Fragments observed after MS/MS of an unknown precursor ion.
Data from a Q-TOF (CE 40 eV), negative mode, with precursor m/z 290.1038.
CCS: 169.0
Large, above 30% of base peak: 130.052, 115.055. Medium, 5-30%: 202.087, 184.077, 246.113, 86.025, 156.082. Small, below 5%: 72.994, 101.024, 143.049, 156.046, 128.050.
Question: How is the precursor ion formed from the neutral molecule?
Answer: [M-H]-
Question: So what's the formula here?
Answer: C15H17NO5
Question: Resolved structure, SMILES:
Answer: O=C(NC1CC(C(=O)O)c2ccccc21)C1COCCO1
